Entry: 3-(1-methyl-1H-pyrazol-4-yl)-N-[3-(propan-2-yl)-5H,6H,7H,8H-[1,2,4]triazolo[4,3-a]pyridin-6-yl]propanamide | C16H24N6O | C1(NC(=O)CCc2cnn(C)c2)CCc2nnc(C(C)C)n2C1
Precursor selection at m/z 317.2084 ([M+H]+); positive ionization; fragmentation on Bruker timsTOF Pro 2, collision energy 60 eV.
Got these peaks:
68.0498 6
70.0650 4
78.0338 5
95.0607 100
110.0717 7
112.0870 8
122.0715 14
124.0882 2
125.0953 18
126.1027 4
138.1036 12
148.0877 26
149.0946 15
152.1188 3
162.1033 3
164.1190 23
166.0985 5
CCS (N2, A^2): 167.5
